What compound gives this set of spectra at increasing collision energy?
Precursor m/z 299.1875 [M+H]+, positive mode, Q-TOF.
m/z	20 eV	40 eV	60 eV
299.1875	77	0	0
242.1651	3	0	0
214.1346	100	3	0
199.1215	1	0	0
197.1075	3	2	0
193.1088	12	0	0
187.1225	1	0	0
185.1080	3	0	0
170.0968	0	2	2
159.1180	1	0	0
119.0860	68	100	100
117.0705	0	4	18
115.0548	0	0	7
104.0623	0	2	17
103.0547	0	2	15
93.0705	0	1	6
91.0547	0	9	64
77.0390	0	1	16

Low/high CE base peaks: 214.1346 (C13H16N3+) / 119.0860 (C9H11+).
- Determine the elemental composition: C17H22N4O
- Write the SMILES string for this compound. Cc1ccc(C)c(CNc2cnn(CC(=O)NC3CC3)c2)c1
